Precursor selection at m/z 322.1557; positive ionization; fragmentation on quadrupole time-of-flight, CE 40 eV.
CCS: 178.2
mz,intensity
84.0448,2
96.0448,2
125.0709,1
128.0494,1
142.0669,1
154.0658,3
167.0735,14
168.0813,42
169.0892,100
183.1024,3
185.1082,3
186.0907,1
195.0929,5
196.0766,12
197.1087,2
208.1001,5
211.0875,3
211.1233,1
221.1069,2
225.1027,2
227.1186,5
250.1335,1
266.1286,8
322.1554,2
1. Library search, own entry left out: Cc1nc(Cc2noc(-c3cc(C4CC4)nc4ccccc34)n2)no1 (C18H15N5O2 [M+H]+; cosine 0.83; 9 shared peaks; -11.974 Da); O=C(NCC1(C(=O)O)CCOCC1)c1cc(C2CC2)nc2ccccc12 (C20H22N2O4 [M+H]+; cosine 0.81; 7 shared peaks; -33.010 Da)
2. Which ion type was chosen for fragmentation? [M+H]+
3. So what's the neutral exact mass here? 321.1477
4. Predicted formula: C19H19N3O2
5. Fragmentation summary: 266.1286 C16H16N3O+, 227.1186 C14H15N2O+, 208.1001 C14H12N2+, 196.0766 C13H10NO+, 195.0929 C13H11N2+, 169.0892 C12H11N+, 168.0813 C12H10N+, 167.0735 C12H9N+
6. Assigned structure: Cc1cc(CN(C)C(=O)c2cc(C3CC3)nc3ccccc23)no1
7. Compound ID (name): 2-cyclopropyl-N-methyl-N-[(5-methyl-1,2-oxazol-3-yl)methyl]quinoline-4-carboxamide
